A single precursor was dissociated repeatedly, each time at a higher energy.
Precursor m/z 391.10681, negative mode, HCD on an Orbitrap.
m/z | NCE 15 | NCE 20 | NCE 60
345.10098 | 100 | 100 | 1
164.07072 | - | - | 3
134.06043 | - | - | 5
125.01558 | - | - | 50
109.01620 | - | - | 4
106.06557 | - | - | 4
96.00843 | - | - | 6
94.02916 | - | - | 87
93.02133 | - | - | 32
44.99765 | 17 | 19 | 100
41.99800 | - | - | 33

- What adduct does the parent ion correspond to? [M+HCOO]-
- Main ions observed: 345.10098 C18H18ClN2O3-, 94.02916 C5H4NO-, 41.99800 CNO-
- Formula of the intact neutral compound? C18H19ClN2O3
- Structure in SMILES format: O=C(NCCc1ccc(Cl)cc1)c1ccnc(OC2CCOC2)c1
- What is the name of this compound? N-[2-(4-chlorophenyl)ethyl]-2-(oxolan-3-yloxy)pyridine-4-carboxamide
